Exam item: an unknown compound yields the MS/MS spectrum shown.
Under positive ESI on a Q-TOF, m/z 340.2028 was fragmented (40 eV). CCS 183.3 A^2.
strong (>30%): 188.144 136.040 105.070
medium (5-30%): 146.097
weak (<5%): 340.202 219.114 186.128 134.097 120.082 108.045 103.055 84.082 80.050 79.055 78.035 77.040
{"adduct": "[M+H]+", "neutral_mass": "339.1947", "precursor_ion": "C20H26N3O2+", "fragments": "219.114 C12H15N2O2+, 188.144 C13H18N+, 146.097 C10H12N+, 136.040 C7H6NO2+, 134.097 C9H12N+, 105.070 C8H9+, 103.055 C8H7+, 78.035 C5H4N+", "diagnostic_ions": "84.082 = tetrahydropyridinium (piperidine type); 77.040 = phenyl", "formula": "C20H25N3O2", "rdbe": "10", "groups": "amide, methoxy, tertiary amine, benzene ring, pyridine, piperidine", "smiles": "COc1ncccc1C(=O)NC1CCN(CCc2ccccc2)CC1"}
